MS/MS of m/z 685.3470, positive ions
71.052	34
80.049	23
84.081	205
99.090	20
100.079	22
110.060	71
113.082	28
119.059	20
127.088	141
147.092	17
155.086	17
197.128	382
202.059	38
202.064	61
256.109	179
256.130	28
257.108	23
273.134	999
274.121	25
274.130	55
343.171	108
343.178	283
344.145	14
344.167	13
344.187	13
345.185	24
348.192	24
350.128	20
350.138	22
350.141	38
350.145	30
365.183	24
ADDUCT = [2M+H]+
FORMULA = C18H22N4O3
SMILES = CC(C)C(=O)NC1CCCN(C(=O)C(=O)Nc2cccc(C#N)c2)C1
NAME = N-(1-{[(3-cyanophenyl)carbamoyl]carbonyl}piperidin-3-yl)-2-methylpropanamide
INSTRUMENT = Bruker timsTOF Pro 2
COLLISION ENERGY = 60 eV
CCS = 260.2
